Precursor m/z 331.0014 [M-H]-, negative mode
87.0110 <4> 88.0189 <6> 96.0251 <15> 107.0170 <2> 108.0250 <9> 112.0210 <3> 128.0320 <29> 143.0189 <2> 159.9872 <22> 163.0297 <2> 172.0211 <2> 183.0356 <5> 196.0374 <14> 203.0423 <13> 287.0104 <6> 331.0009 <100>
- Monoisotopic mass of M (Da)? 332.0079
- what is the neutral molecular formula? C12H7F3N2O4S
- What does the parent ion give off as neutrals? CO2 (carbon dioxide) to 287.0104
- Identify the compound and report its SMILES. O=C(O)c1cc(NS(=O)(=O)c2cncc(F)c2)c(F)cc1F
- Which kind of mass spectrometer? Bruker timsTOF Pro 2
- Collision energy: 20/40/60 eV combined
- CCS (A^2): 161.3
